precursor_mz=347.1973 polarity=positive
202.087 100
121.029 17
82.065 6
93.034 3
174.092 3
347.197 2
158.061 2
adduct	[M+H]+
formula	C19H26N2O4
fragments	202.087 C12H12NO2+, 121.029 C7H5O2+, 82.065 C5H8N+
smiles	COC(=O)C(CC(C)C)NC(=O)c1ccc(N2CCCCC2=O)cc1
instrument	Bruker timsTOF Pro 2
collision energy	stepped 20/40/60 eV
ccs	191.5
